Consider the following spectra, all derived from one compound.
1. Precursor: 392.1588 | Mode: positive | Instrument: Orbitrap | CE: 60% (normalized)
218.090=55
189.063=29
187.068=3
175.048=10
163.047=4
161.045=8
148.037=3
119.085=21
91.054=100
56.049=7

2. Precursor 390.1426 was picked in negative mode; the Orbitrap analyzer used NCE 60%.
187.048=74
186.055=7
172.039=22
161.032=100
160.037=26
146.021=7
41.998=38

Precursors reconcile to 391.1515 from 392.1588 as [M+H]+, 391.1499 from 390.1426 as [M-H]-.
{"formula": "C20H20F3N3O2", "fragments": "from the [M-H]- precursor, 187.048 C8H6F3N2-, 172.039 C10H6NO2-, 161.032 C6H4F3N2-, 160.037 C7H5F3N-, 41.998 CNO-", "smiles": "CCC(C(=O)N1CCN(c2ccnc(C(F)(F)F)c2)C(=O)C1)c1ccccc1", "name": "4-(2-Phenylbutanoyl)-1-[2-(trifluoromethyl)pyridin-4-yl]piperazin-2-one"}
